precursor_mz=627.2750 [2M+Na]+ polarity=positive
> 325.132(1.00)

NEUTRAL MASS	302.1431
FORMULA	C17H19FN2O2
FRAGMENTS	325.132 C17H19FN2NaO2+
INSTRUMENT	Bruker timsTOF Pro 2
COLLISION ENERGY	40 eV
CCS	244.3
